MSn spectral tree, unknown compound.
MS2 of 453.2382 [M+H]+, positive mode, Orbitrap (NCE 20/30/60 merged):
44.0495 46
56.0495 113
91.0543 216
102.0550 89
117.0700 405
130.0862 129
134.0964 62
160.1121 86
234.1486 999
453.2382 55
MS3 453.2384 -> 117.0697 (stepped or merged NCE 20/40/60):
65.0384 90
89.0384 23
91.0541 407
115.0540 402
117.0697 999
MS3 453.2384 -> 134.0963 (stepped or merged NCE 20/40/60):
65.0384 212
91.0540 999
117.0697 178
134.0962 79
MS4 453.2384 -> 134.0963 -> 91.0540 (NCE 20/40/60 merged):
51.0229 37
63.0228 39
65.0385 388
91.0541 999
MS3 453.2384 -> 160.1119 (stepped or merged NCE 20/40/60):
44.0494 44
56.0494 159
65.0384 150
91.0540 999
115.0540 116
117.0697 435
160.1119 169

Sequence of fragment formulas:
C26H33N2O5+ -(C17H24N2O5)-> C9H9+
C26H33N2O5+ -(C17H21NO5)-> C9H12N+ -(C2H5N)-> C7H7+
C26H33N2O5+ -(C15H19NO5)-> C11H14N+
What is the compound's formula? C26H32N2O5
Compound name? Delapril
Output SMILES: CCOC(=O)C(CCc1ccccc1)NC(C)C(=O)N(CC(=O)O)C1Cc2ccccc2C1
